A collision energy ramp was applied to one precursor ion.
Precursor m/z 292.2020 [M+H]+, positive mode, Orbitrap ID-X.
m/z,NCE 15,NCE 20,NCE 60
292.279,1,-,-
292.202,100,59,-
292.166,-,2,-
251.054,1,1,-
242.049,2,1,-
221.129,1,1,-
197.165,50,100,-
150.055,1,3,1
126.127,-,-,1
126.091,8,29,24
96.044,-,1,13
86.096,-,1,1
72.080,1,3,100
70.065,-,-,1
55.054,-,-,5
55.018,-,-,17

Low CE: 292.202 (C16H26N3O2+) most intense. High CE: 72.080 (C4H10N+) most intense.
formula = C16H25N3O2
smiles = CC(C)(CNC(=O)CCn1ccccc1=O)N1CCCC1
